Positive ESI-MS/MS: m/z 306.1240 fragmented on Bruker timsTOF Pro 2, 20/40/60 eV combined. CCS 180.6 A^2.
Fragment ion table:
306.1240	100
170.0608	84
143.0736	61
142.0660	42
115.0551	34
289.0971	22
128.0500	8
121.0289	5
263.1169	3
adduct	[M+H]+
formula	C18H15N3O2
fragments	289.0971 C18H13N2O2+, 170.0608 C11H8NO+, 143.0736 C10H9N+, 142.0660 C10H8N+, 128.0500 C9H6N+
smiles	Cc1ccc2cc(C(=O)Nc3ccc(C(N)=O)cc3)ccc2n1
